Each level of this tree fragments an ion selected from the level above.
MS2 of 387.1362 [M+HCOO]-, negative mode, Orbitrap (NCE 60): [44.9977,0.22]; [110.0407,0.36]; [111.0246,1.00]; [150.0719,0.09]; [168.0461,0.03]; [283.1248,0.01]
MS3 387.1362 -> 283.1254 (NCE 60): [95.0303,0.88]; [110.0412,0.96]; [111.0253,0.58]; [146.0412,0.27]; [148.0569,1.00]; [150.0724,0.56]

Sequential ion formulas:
C20H20FN2O5- -(C3H4O4)-> C17H16FN2O-
- So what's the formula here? C19H19FN2O3
- Top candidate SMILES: O=C(COc1ccc(F)cc1)NC1CCC(=O)NC1c1ccccc1
